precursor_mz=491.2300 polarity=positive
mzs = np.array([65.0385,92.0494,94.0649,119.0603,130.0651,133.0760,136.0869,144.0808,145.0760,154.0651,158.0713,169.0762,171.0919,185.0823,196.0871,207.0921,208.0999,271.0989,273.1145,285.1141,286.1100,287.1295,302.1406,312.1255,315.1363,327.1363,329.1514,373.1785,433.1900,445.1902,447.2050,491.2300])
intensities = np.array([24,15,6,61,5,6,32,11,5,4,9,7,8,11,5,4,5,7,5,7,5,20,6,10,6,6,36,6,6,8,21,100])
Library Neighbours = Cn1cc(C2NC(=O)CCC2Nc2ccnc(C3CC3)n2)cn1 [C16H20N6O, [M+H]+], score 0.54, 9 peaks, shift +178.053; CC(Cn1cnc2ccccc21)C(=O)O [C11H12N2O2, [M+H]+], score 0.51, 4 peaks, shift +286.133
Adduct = [M+H]+
Formula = C28H26N8O
Precursor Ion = C28H27N8O+
Fragments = 447.2050 C26H23N8+; 287.1295 C18H15N4+; 92.0494 C6H6N+
Smiles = Cc1ccc(-c2ncn(-c3ccc(Nc4nccc(-c5cccc(N6CCOCC6)c5)n4)cc3)n2)cn1
Instrument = Orbitrap ID-X, MSn scans merged into one pseudo-MS2
Collision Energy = NCE 20/40/60 merged
